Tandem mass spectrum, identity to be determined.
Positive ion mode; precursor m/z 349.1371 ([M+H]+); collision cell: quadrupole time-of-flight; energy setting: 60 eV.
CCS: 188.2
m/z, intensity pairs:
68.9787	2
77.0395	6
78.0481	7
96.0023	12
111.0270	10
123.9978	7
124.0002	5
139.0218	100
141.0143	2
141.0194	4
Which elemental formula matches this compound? C18H21FN2O2S. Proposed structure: CCc1ccc(C(=O)N(CC)CC(=O)NCc2ccc(F)cc2)s1. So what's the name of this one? 2-[N-ethyl-1-(5-ethylthiophen-2-yl)formamido]-N-[(4-fluorophenyl)methyl]acetamide.
